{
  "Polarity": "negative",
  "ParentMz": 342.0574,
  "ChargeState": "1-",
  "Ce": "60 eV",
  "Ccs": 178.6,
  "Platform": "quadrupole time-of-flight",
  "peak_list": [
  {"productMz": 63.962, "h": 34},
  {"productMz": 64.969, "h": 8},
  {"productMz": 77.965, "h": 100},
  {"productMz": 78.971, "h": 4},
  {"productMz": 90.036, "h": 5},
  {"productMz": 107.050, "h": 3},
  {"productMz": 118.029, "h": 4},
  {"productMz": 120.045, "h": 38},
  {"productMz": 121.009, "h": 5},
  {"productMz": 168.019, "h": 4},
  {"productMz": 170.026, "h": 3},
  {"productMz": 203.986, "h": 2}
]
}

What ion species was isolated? [M-H]-
What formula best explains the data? C15H18ClNO4S
Which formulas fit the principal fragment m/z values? 120.045 C7H6NO-, 77.965 NO2S-, 63.962 O2S-
What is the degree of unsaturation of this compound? 7
Structure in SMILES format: Cc1cccc(Cl)c1S(=O)(=O)N1CCC2(CC1)CC2C(=O)O
